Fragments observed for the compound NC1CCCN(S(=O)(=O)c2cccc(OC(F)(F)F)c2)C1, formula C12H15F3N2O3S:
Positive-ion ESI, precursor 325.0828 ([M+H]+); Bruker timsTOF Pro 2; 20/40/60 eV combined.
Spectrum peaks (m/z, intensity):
+ (up to 5%): [74.016 179.032]
++ (5 to 30%): [75.023 189.028 224.984 254.010 325.083]
+++ (over 30%): [95.030 161.022 308.058]
